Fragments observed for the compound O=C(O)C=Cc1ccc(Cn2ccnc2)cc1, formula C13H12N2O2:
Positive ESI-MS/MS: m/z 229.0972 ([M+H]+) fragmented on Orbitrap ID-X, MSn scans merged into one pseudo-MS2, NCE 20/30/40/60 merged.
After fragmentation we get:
[55.0177]=5[C3H3O+] [63.0228]=8 [65.0385]=6 [68.9969]=5[C3HO2+] [79.0540]=3[C6H7+] [89.0384]=11[C7H5+] [91.0540]=7[C7H7+] [95.0490]=4 [103.0540]=2[C8H7+] [105.0697]=7[C8H9+] [115.0541]=69[C9H7+] [119.0490]=2[C8H7O+] [133.0647]=3[C9H9O+] [161.0596]=100[C10H9O2+] [229.0970]=12[C13H13N2O2+]
